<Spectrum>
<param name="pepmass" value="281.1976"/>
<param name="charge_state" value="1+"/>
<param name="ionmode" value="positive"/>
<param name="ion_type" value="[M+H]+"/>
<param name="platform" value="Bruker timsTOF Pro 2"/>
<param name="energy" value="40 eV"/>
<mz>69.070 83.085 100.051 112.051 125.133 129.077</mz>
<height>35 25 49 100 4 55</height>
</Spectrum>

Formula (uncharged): C14H24N4O2
What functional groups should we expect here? amide
SMILES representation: CC1CC(C(=O)NCc2n[nH]c(=O)n2C)CC(C)(C)C1
